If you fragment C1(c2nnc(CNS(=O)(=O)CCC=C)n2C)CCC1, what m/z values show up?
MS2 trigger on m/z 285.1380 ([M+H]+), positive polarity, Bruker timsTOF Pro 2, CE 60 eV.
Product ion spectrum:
30-100%: m/z 110.0724 122.0722 123.0677 137.0833
5-30%: m/z 68.0510 82.0410 96.0569 108.0564 120.0564 136.0878 139.0985 165.1150
0-5%: m/z 84.0566 95.0617 109.0766 111.0677 134.0722 141.0236 151.0983 167.0391
Ion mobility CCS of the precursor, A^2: 166.8
